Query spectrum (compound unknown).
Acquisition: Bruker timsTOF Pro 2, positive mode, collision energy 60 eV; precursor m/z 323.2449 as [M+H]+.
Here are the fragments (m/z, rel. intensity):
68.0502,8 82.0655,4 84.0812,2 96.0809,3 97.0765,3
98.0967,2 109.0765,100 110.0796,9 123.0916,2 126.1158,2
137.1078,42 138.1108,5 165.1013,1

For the [M+H]+ case the neutral comes to 323.2449 - 1.0073 = 322.2376 Da.
Mass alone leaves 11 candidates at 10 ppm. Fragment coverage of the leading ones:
C10H30N10S +0.2 ppm, 13%
C17H30N4O2 +2.3 ppm, 91%
C10H27FN10O +7.1 ppm, 17%
C12H28F2N8 -8.9 ppm, 14%
The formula C17H30N4O2 best accounts for the observed fragments, at +2.3 ppm and RDBE 5.
Assign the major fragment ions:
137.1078 C8H13N2+, loss of C9H18N2O2
109.0765 C6H9N2+, loss of C11H22N2O2
97.0765 C5H9N2+, loss of C12H22N2O2
96.0809 C6H10N+, loss of C11H21N3O2
82.0655 C5H8N+, loss of C12H23N3O2
68.0502 C4H6N+, loss of C13H25N3O2
For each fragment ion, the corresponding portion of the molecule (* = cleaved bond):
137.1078 *Cc1c(C)nn(CC)c1C
97.0765 *N1CCN(*)C(C)C1
We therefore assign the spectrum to CCn1nc(C)c(CC(=O)N2CCN(CC(C)O)CC2C)c1C, a compound of formula C17H30N4O2.
